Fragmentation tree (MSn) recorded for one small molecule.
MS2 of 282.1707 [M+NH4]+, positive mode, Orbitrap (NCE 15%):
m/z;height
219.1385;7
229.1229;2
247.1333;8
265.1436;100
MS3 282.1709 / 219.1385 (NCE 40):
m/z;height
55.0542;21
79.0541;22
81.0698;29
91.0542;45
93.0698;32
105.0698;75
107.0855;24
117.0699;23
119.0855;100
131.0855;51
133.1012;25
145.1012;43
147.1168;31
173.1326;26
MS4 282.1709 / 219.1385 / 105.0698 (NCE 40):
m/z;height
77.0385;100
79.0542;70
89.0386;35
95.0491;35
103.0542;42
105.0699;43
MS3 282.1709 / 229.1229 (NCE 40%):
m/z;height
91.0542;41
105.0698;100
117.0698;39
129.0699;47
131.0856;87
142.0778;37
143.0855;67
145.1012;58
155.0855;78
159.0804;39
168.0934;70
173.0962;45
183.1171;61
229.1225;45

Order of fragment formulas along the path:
C15H24NO4+, minus CH5NO2 gives C14H19O2+, minus C6H10O2 gives C8H9+
C15H24NO4+, minus H7NO2 gives C15H17O2+
From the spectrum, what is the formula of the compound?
C15H20O4
Class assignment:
Lipids and lipid-like molecules > Prenol lipids > Terpene lactones
Structural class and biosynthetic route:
Terpenoids; Sesquiterpenoids; Secogermacrane sesquiterpenoids
What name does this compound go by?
(4R)-3-methylidene-4-[(E)-3-methyl-4-(4-methyl-5-oxooxolan-2-yl)but-2-enyl]oxolan-2-one
Compound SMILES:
C=C1C(=O)OCC1CC=C(C)CC1CC(C)C(=O)O1
